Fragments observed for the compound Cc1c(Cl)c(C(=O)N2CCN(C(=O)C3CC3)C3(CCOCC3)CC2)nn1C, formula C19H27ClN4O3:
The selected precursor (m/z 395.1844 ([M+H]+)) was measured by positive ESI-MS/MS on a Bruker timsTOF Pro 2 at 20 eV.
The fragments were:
strong (>30%): 199.075 285.112 395.186
medium (5-30%): 211.075 297.112 309.149 327.159 377.174
Ion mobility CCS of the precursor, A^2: 189.0
